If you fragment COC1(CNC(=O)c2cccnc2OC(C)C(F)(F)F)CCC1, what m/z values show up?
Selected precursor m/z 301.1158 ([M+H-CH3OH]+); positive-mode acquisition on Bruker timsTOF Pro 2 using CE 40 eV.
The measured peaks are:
intense (> 30 %): m/z 122.0245 [C6H4NO2+] 218.0430 [C9H7F3NO2+]
moderate (5–30 %): m/z 94.0283 [C5H4NO+] 198.0372 [C9H6F2NO2+]
faint (≤ 5 %): m/z 191.0510
